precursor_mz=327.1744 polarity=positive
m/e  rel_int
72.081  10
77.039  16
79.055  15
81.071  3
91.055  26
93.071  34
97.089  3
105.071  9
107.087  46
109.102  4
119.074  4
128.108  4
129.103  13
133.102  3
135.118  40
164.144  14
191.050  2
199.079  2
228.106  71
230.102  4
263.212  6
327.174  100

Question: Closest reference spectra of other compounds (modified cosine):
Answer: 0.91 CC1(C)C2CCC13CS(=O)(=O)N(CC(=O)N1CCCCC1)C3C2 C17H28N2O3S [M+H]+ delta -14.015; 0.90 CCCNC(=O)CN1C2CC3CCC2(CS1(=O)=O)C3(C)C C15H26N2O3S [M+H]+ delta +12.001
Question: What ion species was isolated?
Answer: [M+H]+
Question: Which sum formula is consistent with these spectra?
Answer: C16H26N2O3S
Question: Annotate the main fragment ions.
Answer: 228.106 C11H18NO2S+; 135.118 C10H15+; 107.087 C8H11+; 93.071 C7H9+; 91.055 C7H7+
Question: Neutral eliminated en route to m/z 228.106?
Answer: C5H9NO
Question: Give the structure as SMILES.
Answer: CN(C(=O)CN1C2CC3CCC2(CS1(=O)=O)C3(C)C)C1CC1
Question: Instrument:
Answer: Bruker timsTOF Pro 2
Question: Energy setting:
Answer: stepped 20/40/60 eV
Question: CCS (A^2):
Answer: 173.3
